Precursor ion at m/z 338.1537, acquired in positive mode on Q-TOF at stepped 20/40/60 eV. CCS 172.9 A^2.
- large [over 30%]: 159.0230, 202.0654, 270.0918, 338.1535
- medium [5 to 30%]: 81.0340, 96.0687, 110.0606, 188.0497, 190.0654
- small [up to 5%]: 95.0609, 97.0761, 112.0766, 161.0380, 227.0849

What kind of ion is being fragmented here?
[M+H]+
Which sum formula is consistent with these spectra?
C16H23N3O3S
Please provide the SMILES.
S(=O)(=O)(c1c(C)nn(C2CCCC2)c1C)N(C)Cc1ccco1
